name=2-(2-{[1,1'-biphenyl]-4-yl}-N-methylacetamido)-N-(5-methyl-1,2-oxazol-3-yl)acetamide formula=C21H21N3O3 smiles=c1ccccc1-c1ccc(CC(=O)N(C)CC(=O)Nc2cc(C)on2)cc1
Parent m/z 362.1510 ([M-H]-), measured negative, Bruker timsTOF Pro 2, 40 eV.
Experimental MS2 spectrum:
96.032 = 53 = C4H4N2O-
97.041 = 1000 = C4H5N2O-
109.041 = 30 = C5H5N2O-
112.052 = 559
153.054 = 134
168.078 = 710 = C7H10N3O2-
193.063 = 44 = C9H9N2O3-
193.067 = 27 = C14H9O-
249.082 = 25 = C16H11NO2-
264.104 = 253 = C17H14NO2-
